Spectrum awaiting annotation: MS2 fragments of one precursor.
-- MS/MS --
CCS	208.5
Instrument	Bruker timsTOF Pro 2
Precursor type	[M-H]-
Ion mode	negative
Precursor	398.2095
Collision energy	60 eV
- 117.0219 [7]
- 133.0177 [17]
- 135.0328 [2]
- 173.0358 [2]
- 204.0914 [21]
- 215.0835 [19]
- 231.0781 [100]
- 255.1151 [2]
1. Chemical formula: C22H29N3O4
2. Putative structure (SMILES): COc1ccc(C(=O)N2CCCC2)cc1NC(=O)C1CC(=O)N(C2CCCC2)C1
